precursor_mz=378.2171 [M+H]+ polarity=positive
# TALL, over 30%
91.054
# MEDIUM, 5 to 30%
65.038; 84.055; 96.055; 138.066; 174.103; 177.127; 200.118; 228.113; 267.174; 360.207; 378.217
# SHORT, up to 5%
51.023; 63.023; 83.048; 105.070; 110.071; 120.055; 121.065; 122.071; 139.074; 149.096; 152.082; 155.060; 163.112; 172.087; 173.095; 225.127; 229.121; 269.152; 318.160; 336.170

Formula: C23H27N3O2
Diagnostic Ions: 91.054 = benzyl/tropylium
Smiles: Cc1ccc(C(C)C)c(OC(C)C(=O)Nc2ccnn2Cc2ccccc2)c1
Instrument: Orbitrap ID-X, MSn scans merged into one pseudo-MS2
Collision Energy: NCE 20/30/40/60 merged
